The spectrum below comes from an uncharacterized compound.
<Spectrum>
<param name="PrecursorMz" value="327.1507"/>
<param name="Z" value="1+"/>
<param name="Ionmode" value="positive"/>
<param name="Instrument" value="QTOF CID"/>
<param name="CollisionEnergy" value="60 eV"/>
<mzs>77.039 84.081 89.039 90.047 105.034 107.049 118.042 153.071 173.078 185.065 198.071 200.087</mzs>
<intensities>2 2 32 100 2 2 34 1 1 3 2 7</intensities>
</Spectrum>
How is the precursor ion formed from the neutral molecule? [M+H]+. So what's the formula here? C19H19FN2O2. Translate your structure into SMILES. O=C(Nc1ccc(F)cc1)c1ccc(CN2CCCCC2=O)cc1. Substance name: N-(4-fluorophenyl)-4-[(2-oxopiperidin-1-yl)methyl]benzamide.
